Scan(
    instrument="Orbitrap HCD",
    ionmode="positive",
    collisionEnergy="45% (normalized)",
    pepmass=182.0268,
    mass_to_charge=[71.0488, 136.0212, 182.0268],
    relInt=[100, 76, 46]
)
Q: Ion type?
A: [M+H-H2O]+
Q: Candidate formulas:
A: C6H11F2NS2 (0.0 ppm), C8H9NO3S (-1.1 ppm), C9H2FN5 (+3.3 ppm); 5 CHNOPSFCl formulas within 5 ppm
Q: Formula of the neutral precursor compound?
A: C8H9NO3S
Q: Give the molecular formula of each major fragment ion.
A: 136.0212 C7H6NS+, 71.0488 C4H7O+
Q: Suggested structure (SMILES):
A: OC(=O)c1csc(C2CCCO2)n1
Q: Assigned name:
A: 2-(oxolan-2-yl)-1,3-thiazole-4-carboxylic acid
